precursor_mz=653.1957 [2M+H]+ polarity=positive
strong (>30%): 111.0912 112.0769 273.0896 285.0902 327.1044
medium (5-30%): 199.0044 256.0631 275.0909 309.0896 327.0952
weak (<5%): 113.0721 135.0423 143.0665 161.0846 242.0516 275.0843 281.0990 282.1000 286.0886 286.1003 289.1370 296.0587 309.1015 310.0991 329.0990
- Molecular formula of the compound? C14H18N2O5S
- Does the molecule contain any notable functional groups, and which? carboxylic acid, lactam, sulfonamide, benzene ring
- Assigned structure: CN1CCN(S(=O)(=O)c2ccc(CC(=O)O)cc2)CCC1=O
- Substance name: 2-{4-[(4-methyl-5-oxo-1,4-diazepan-1-yl)sulfonyl]phenyl}acetic acid
- Instrument: Bruker timsTOF Pro 2
- Collision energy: 60 eV
- Collision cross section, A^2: 236.9
